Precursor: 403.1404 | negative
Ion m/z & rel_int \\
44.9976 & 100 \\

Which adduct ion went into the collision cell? [M+HCOO]-
Suggest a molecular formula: C13H22N6O4S
Best-matching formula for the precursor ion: C14H23N6O6S-
Detected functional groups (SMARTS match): amide; sulfonamide; piperazine; morpholine
Structure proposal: C1CN(S(=O)(=O)N2CCOCC2)CCN1C(=O)CCn1cncn1
Which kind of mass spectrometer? Orbitrap ID-X
Energy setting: NCE 15
